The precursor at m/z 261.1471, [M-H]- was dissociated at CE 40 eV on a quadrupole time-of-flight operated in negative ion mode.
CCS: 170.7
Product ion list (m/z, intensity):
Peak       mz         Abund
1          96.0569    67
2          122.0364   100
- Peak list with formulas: 122.0364 C5H4N3O-; 96.0569 C4H6N3-
- Which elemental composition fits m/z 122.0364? C5H4N3O-
- Write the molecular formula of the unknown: C12H18N6O
- functional_groups: urea, pyrazole
- Connectivity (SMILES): Cc1cc(NC(=O)Nc2cnn(C(C)(C)C)c2)[nH]n1
